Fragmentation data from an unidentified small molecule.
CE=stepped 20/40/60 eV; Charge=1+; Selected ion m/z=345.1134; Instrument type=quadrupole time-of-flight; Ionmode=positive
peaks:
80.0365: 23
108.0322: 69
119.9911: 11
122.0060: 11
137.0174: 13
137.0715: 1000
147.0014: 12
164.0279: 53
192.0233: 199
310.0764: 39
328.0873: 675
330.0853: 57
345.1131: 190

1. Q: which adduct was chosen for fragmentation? [M+H]+
2. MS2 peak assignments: 328.0873 C15H14N5O2S+, 192.0233 C8H6N3OS+, 137.0715 C7H9N2O+
3. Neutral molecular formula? C15H16N6O2S
4. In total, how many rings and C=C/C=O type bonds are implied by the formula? 11
5. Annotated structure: CCCc1cc(C(=O)Nc2nc(-c3c[nH]c(C(N)=O)c3)cs2)[nH]n1
